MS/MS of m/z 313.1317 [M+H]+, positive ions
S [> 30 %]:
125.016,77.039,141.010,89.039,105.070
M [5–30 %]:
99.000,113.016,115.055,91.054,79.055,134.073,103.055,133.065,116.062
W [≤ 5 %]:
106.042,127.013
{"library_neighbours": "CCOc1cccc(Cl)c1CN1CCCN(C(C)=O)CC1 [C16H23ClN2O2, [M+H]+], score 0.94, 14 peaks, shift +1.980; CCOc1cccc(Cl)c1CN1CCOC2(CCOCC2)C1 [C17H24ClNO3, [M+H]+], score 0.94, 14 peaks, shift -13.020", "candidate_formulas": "C14H13FN8 (-1.0 ppm), C15H21ClN2O3 (+1.1 ppm), C16H24O2S2 (+8.5 ppm), C9H19F2N6O2P (-9.9 ppm); 42 CHNOPSFCl formulas within 10 ppm", "formula": "C15H21ClN2O3", "smiles": "CCOc1cccc(Cl)c1CN1CCOC(C(=O)NC)C1", "name": "4-[(2-chloro-6-ethoxyphenyl)methyl]-N-methylmorpholine-2-carboxamide", "instrument": "Bruker timsTOF Pro 2", "collision_energy": "60 eV", "ccs": "170.4"}
